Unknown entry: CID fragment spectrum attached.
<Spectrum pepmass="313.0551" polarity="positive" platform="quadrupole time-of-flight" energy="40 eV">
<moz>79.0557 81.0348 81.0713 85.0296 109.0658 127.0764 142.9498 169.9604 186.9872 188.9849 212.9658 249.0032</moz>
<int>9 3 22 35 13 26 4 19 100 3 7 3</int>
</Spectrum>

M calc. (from [M+H]+): 313.0551 - 1.0073 = 312.0478 Da
Elemental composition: C13H17BrN2O2, +1.5 ppm, RDBE 6.
Taking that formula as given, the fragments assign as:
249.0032 C11H10BrN2+, loss of C2H8O2
212.9658 C7H6BrN2O+, loss of C6H12O
186.9872 C6H8BrN2+, loss of C7H10O2
169.9604 C6H5BrN+, loss of C7H13NO2
127.0764 C7H11O2+, loss of C6H7BrN2
109.0658 C7H9O+, loss of C6H9BrN2O
85.0296 C4H5O2+, loss of C9H13BrN2
81.0713 C6H9+, loss of C7H9BrN2O2
79.0557 C6H7+, loss of C7H11BrN2O2
Candidate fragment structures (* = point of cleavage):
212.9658 *C(=O)Nc1ccc(Br)c(C)n1
186.9872 *Nc1ccc(Br)c(C)n1
169.9604 *c1ccc(Br)c(C)n1
127.0764 *C(=O)CCC1CCCO1
Output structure Cc1nc(NC(=O)CCC2CCCO2)ccc1Br, formula C13H17BrN2O2.
